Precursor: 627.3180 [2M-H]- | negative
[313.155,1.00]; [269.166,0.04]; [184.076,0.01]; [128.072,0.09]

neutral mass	314.1630
formula	C18H22N2O3
precursor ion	C36H43N4O6-
rdbe	9
groups	carboxylic acid, amide, benzene ring, indole, piperidine
smiles	O=C(O)C1CCN(C(=O)CCCc2c[nH]c3ccccc23)CC1
instrument	Bruker timsTOF Pro 2
collision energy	20/40/60 eV combined
ccs	250.9
